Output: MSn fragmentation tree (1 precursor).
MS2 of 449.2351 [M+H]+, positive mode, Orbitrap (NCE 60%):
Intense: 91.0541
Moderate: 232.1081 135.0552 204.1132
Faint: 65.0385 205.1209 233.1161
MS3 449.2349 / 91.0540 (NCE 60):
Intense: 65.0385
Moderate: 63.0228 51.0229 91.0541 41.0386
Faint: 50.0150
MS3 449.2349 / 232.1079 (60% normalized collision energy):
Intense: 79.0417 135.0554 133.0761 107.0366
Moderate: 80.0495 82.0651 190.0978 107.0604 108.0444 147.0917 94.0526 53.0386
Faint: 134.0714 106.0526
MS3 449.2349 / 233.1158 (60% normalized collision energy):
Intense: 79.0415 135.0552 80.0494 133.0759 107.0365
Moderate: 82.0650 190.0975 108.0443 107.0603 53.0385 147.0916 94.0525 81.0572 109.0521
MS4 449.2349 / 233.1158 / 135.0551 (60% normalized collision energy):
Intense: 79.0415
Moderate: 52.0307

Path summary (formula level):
C26H30FN4O2+, minus C19H23FN4O2 gives C7H7+
C26H30FN4O2+, minus C14H16FN gives C12H14N3O2+
C26H30FN4O2+, minus C14H15FN gives C12H15N3O2+, minus C5H8NO gives C7H7N2O+
1. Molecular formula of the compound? C26H29FN4O2
2. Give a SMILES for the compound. CC(C)c1nc2c(c(=O)n1CC(=O)NCc1ccc(F)cc1)CCN(Cc1ccccc1)C2
